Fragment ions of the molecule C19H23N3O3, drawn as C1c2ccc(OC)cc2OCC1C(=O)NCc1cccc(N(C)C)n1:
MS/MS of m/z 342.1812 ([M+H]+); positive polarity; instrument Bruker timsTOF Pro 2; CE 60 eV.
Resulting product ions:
strong (>30%): 77.0389 79.0544 94.0654 103.0547 105.0703 106.0653 135.0807 135.0922 137.0599
medium (5-30%): 65.0389 91.0545 92.0496 107.0499 108.0810 109.0650 120.0572 120.0686 163.0764
weak (<5%): 80.0494 148.0521
CCS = 175.1
